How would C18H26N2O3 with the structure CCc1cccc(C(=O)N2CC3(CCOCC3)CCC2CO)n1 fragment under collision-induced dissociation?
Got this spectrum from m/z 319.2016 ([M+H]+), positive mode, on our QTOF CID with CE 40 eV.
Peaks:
[77.039, 6]
[79.055, 24]
[81.071, 12]
[91.055, 8]
[93.070, 10]
[95.086, 10]
[97.065, 7]
[105.071, 7]
[106.066, 39]
[107.086, 8]
[108.081, 7]
[124.113, 12]
[134.061, 6]
[140.107, 8]
[168.139, 100]
[301.192, 59]
